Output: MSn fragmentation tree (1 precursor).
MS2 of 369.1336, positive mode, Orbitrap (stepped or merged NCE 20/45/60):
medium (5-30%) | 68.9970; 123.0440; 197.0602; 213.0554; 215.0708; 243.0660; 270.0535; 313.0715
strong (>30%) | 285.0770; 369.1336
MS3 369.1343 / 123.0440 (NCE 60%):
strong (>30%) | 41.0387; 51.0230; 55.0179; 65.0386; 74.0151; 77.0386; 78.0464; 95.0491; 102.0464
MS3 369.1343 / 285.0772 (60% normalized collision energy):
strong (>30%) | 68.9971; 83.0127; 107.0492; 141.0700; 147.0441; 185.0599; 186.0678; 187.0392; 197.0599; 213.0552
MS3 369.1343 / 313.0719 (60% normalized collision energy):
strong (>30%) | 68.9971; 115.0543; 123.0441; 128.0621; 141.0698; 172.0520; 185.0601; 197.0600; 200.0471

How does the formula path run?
C21H21O6+, minus C5H8O gives C16H13O5+
C21H21O6+, minus C4H8 gives C17H13O6+
By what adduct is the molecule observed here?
[M+H]+
Formula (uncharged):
C21H20O6
Record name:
Glycycoumarin
Give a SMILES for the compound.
COc1c(CC=C(C)C)c(O)cc2oc(=O)c(-c3ccc(O)cc3O)cc12
Dominant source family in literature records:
Fabaceae
